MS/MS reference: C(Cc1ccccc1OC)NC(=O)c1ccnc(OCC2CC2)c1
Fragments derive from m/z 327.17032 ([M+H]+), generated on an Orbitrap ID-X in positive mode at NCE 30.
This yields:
mz <- c(55.05388, 105.06938, 122.02321, 135.07996, 273.12354)
rel <- c(12, 2, 3, 100, 64)
label <- c("C4H7+", "C8H9+", "C6H4NO2+", "C9H11O+", "C15H17N2O3+")
